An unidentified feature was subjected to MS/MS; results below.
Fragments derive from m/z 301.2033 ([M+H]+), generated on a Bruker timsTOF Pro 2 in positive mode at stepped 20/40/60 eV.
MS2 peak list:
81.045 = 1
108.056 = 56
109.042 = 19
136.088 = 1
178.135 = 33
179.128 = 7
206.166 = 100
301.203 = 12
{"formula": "C17H24N4O", "smiles": "CCC(CC)n1nc(C(=O)N(CC)c2ccncc2)cc1C"}
